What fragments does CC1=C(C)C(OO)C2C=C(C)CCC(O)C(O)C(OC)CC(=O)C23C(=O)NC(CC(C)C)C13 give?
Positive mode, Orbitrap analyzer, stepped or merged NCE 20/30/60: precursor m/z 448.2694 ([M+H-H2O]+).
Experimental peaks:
(86.096 63)
(91.055 23)
(157.102 23)
(234.150 28)
(267.138 48)
(285.149 29)
(370.239 25)
(380.223 61)
(398.233 100)
(416.244 25)
(430.259 53)
(448.270 47)
